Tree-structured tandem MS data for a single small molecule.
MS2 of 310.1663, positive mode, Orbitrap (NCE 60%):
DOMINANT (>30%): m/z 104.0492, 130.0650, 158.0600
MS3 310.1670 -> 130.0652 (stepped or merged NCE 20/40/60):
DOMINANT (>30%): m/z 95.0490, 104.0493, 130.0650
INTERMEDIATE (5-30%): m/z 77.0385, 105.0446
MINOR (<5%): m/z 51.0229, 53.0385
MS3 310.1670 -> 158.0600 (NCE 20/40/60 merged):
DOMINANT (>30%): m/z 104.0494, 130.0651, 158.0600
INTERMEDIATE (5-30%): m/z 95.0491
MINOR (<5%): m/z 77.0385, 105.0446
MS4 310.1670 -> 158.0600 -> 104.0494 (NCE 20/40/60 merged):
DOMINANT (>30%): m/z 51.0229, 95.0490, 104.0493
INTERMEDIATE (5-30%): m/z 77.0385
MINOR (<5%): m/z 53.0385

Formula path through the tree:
C17H20N5O+ -(C8H12N4O)-> C9H8N+
C17H20N5O+ -(C7H12N4)-> C10H8NO+ -(C3H2O)-> C7H6N+
Q: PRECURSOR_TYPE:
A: [M+H]+
Q: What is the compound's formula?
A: C17H19N5O
Q: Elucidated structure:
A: c1ccc(-c2ncc(CN3CCCC(n4cncn4)C3)o2)cc1
